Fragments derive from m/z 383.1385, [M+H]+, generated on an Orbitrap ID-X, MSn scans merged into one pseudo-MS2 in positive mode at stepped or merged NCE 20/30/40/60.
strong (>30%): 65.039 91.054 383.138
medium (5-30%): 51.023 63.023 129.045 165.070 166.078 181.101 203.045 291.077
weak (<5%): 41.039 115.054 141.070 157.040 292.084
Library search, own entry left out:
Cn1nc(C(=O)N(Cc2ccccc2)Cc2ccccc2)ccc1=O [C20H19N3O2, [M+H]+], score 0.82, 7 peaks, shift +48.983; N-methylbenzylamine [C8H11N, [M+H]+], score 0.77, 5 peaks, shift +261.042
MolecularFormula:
C24H18N2O3
What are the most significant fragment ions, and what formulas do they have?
292.084 C17H12N2O3+; 291.077 C17H11N2O3+; 203.045 C10H7N2O3+; 157.040 C9H5N2O+; 91.054 C7H7+
Structurally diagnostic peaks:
91.054 = benzyl/tropylium
Groups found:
nitrile, benzene ring, pyridine
Give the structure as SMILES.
N#Cc1c[nH]c2cc(OCc3ccccc3)c(OCc3ccccc3)cc2c1=O
